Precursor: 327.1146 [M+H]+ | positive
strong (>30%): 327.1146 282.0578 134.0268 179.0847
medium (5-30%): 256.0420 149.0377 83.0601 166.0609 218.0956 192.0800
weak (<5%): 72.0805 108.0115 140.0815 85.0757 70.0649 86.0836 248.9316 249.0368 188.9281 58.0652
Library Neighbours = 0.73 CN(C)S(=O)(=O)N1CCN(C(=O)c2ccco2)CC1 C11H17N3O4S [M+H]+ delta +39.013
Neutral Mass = 326.1082
Formula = C10H22N4O4S2
Smiles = CN(C)S(=O)(=O)N1CCN(S(=O)(=O)N2CCCC2)CC1
Instrument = Orbitrap ID-X
Collision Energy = NCE 20
